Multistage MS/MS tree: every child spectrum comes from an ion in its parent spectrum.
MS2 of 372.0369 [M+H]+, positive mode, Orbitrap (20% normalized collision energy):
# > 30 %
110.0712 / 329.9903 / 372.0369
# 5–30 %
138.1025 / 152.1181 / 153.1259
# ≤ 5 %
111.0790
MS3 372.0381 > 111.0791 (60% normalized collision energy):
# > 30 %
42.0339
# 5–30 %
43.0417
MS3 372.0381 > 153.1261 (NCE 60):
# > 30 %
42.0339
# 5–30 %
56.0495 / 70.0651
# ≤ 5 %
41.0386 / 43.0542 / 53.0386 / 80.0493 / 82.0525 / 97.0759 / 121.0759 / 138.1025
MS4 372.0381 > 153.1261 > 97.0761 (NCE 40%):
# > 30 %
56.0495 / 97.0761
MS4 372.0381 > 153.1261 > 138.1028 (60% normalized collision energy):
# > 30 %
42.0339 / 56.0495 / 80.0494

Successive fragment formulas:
C14H19BrN3O2S+ -(C9H10BrO2S)-> C5H9N3+
C14H19BrN3O2S+ -(C6H4BrO2S)-> C8H15N3+ -(C3H6N)-> C5H9N2+
C14H19BrN3O2S+ -(C6H4BrO2S)-> C8H15N3+ -(CH3)-> C7H12N3+
{"formula": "C14H18BrN3O2S", "smiles": "Cc1nn(C(C)C)c(C)c1NS(=O)(=O)c1ccc(Br)cc1"}
